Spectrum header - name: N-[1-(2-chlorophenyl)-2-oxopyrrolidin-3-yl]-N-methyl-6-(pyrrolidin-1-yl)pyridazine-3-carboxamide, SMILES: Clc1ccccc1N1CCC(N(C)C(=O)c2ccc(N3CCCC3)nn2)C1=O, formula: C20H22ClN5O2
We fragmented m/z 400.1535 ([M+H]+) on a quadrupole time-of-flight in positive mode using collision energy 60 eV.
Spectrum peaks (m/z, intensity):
strong (>30%): 120.081 [C8H10N+] 148.077 [C9H10NO+]
medium (5-30%): 77.039 [C6H5+] 78.035 [C5H4N+] 81.046 [C4H5N2+] 91.055 92.050 [C6H6N+] 94.066 104.050 [C7H6N+] 108.056 [C5H6N3+] 119.061 [C7H7N2+] 121.079 131.061 [C8H7N2+] 140.027 [C7H7ClN+] 176.083 [C9H10N3O+]
weak (<5%): 68.050 [C4H6N+] 80.050 [C5H6N+] 106.041 118.066 [C8H8N+] 133.065
